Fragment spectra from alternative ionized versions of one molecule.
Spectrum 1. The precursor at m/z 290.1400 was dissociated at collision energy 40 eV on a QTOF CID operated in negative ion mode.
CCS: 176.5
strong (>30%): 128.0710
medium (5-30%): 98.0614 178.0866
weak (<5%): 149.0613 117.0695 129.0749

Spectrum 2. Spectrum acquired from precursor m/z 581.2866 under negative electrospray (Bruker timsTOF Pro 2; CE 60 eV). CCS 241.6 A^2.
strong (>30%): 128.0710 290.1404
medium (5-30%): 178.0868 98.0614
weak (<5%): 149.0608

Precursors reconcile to 291.1473 from 290.1400 as [M-H]-; 291.1469 from 581.2866 as [2M-H]-.
formula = C16H21NO4
fragments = from the [M-H]- precursor, 178.0866 C10H12NO2-, 149.0613 C9H9O2-, 128.0710 C6H10NO2-, 98.0614 C5H8NO-
smiles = C(=O)(NCC(Cc1ccccc1)C(=O)O)C1CCCOC1
